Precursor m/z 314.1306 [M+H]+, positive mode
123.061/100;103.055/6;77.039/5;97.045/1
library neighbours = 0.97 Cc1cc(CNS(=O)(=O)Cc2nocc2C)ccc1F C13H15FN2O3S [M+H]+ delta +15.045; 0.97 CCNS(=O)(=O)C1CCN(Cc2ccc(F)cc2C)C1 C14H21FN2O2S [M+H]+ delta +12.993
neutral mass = 313.1227
formula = C17H16FN3O2
precursor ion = C17H17FN3O2+
fragments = 123.061 C8H8F+, 103.055 C8H7+, 77.039 C6H5+
rdbe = 11
smiles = c1(NCc2ccc(F)c(C)c2)nnc(-c2ccc(OC)cc2)o1
instrument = Bruker timsTOF Pro 2
collision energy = 40 eV
ccs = 177.4
